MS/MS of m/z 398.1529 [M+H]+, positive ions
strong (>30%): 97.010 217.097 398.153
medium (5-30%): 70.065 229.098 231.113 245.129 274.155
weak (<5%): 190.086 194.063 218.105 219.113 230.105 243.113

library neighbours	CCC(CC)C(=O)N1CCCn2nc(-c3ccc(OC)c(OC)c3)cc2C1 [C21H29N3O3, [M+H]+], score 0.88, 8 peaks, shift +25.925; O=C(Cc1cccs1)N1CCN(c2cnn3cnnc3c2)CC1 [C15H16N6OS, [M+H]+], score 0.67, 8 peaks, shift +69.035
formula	C21H23N3O3S
fragments	274.155 C15H20N3O2+, 245.129 C14H17N2O2+, 243.113 C14H15N2O2+, 231.113 C13H15N2O2+, 229.098 C13H13N2O2+, 217.097 C12H13N2O2+, 97.010 C5H5S+, 70.065 C4H8N+
rdbe	12
smiles	c12cc(-c3ccc(OC)c(OC)c3)nn1CCCN(C(=O)Cc1cccs1)C2
instrument	Orbitrap ID-X
collision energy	stepped or merged NCE 20/45/60
